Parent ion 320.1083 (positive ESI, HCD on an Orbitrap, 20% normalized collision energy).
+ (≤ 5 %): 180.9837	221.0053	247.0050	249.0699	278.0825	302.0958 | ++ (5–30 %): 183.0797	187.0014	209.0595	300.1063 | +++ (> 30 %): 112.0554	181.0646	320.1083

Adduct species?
[M+H]+
Q: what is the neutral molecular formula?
C20H14FNO2
Structural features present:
amide; benzene ring; furan; aryl fluoride
Structural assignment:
O=C(Cc1coc2ccc3ccccc3c12)Nc1ccccc1F
